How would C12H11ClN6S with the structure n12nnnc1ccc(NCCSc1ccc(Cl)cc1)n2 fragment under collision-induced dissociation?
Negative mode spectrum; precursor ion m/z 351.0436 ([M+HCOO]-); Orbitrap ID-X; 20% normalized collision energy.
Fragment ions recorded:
- > 30 %: 305.037 [C12H10ClN6S-]	142.972 [C6H4ClS-]
- 5–30 %: 245.034
